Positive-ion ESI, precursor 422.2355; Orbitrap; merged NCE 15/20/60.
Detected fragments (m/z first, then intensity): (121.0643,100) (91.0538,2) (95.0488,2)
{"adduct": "[M+H]+", "candidate_formulas": "C26H32ClN3 (-0.6 ppm), C15H31N7O7 (-0.6 ppm), C23H35NO4S (-1.1 ppm), C14H34F2N5O5P (+3.9 ppm), C24H31N5S (-4.3 ppm); 37 CHNOPSFCl formulas within 5 ppm", "formula": "C23H35NO4S", "precursor_ion": "C23H36NO4S+", "fragments": "121.0643 C8H9O+", "groups": "amide, sulfone, methoxy, benzene ring", "smiles": "CCCCC1CCC(C(=O)N(Cc2ccc(OC)cc2)C2CCS(=O)(=O)C2)CC1"}
